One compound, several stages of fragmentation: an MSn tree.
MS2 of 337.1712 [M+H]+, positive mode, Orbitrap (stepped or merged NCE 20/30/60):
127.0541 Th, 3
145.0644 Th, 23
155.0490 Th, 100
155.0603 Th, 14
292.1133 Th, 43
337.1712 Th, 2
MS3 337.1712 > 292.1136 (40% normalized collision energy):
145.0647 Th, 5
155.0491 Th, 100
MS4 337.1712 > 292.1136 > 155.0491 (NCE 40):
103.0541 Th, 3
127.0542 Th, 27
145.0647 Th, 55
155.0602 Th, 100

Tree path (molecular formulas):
C21H22FN2O+ -(C2H7N)-> C19H15FNO+ -(C8H8FN)-> C11H7O+
FORMULA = C21H21FN2O
SMILES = CN(C)C(CNC(=O)c1ccc2ccccc2c1)c1ccc(F)cc1
